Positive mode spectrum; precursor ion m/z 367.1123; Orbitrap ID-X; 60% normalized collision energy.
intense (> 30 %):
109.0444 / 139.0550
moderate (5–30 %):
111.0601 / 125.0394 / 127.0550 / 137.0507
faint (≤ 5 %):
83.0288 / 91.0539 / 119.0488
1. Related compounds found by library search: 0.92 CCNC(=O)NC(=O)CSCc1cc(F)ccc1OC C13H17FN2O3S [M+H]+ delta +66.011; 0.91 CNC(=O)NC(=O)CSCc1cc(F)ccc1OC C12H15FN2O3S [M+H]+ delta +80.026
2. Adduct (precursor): [M+H]+
3. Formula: C17H19FN2O4S
4. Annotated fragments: 139.0550 C8H8FO+, 127.0550 C7H8FO+, 125.0394 C7H6FO+, 111.0601 C7H8F+, 109.0444 C7H6F+, 91.0539 C7H7+, 83.0288 C5H4F+
5. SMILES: COc1ccc(Cn2cccc(S(=O)(=O)N3CCCC3)c2=O)cc1F
6. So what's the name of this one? 1-[(3-FLUORO-4-METHOXYPHENYL)METHYL]-3-(PYRROLIDINE-1-SULFONYL)-1,2-DIHYDROPYRIDIN-2-ONE
